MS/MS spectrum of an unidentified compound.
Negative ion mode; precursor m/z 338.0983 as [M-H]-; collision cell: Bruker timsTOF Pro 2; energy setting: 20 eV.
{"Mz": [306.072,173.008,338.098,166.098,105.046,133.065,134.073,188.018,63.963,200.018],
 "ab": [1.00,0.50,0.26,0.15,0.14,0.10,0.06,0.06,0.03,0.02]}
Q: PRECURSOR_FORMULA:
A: C15H17FN3O3S-
Q: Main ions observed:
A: 306.072 C14H13FN3O2S-, 173.008 C7H6FO2S-, 166.098 C8H12N3O-, 134.073 C7H8N3-, 105.046 C6H5N2-
Q: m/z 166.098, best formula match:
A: C8H12N3O-
Q: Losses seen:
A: CH4O (methanol) to 306.072
Q: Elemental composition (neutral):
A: C15H18FN3O3S
Q: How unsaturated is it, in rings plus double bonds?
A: 8
Q: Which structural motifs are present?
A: methoxy, sulfonamide, benzene ring, pyrrolidine, imidazole, aryl fluoride
Q: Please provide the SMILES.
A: COC1CC(c2ncc[nH]2)N(S(=O)(=O)Cc2ccc(F)cc2)C1
